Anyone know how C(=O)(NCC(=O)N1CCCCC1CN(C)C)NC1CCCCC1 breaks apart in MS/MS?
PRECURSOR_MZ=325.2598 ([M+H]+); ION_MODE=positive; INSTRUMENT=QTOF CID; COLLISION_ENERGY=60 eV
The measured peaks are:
- [70.0653,7]
- [79.0543,3]
- [81.0700,7]
- [82.0654,3]
- [98.0966,100]
- [110.0970,5]
- [126.0918,91]
- [153.1029,6]
- [155.1185,11]
- [181.0977,49]
